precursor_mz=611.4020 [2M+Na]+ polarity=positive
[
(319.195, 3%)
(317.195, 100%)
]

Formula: C15H26N4O2. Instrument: Bruker timsTOF Pro 2. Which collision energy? 20/40/60 eV combined. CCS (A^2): 243.9.
